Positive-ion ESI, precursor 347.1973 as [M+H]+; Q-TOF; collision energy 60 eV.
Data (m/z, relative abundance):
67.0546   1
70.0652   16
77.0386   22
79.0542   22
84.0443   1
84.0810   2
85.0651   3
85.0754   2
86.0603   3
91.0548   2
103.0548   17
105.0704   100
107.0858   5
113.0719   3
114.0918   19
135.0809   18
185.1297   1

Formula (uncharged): C19H26N2O4. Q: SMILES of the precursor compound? N(C(=O)Cc1cc(C)ccc1OC)C1CCN(C2CCOCC2)C1=O.
